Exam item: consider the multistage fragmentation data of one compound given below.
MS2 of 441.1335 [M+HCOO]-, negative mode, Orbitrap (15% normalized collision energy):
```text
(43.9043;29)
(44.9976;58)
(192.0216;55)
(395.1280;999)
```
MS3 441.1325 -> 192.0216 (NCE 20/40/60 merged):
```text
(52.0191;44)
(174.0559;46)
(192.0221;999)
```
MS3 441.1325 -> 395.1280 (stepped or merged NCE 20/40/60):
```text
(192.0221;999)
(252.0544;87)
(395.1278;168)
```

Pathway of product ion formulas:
C22H22ClN4O4- -(C12H15N3O3)-> C10H7ClNO-
C22H22ClN4O4- -(CH2O2)-> C21H20ClN4O2-
Determine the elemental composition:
C21H21ClN4O2
Assigned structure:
Cc1cc2cc(CNC(=O)NC3CC(=O)N(c4ccc(Cl)cc4)C3)ccc2[nH]1
